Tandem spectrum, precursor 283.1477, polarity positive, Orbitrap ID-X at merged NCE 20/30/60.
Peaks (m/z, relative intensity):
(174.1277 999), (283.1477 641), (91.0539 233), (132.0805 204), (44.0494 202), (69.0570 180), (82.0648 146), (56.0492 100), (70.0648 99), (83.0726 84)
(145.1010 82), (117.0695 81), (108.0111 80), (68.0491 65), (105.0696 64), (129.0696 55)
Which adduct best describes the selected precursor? [M+H]+
MolecularFormula: C14H22N2O2S
SMILES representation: C1CC(Cc2ccccc2)CCN1S(=O)(=O)N(C)C
